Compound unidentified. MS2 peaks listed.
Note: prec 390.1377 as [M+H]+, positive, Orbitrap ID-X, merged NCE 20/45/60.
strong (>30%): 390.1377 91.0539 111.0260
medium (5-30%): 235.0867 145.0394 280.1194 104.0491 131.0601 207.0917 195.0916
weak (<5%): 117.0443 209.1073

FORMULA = C21H19N5OS
SMILES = O=C(NCCc1cccs1)c1nnn(Cc2ccccc2)c1-c1ccncc1
